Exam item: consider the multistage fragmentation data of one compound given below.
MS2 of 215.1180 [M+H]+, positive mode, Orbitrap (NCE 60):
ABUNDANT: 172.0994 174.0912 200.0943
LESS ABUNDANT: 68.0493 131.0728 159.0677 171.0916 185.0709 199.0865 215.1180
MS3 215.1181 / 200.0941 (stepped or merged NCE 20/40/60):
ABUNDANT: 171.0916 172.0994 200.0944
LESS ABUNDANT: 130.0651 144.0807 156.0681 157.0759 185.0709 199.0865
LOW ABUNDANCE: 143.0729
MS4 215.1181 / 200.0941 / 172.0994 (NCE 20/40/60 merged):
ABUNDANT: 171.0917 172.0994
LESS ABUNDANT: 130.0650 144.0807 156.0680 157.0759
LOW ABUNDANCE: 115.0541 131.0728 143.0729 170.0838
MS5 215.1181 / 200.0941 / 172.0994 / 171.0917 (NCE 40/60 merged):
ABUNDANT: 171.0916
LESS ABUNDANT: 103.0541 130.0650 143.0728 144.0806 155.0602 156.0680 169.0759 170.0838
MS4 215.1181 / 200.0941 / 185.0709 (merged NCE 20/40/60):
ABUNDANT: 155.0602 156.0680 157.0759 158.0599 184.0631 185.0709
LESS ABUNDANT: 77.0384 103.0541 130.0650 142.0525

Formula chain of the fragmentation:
C13H15N2O+, minus CH3 gives C12H12N2O+, minus CO gives C11H12N2+, minus H gives C11H11N2+
C13H15N2O+, minus CH3 gives C12H12N2O+, minus CH3 gives C11H9N2O+
Formula: C13H14N2O. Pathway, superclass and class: Alkaloids; Tryptophan alkaloids. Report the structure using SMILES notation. COc1ccc2c3c([nH]c2c1)C(C)=NCC3. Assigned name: harmaline.
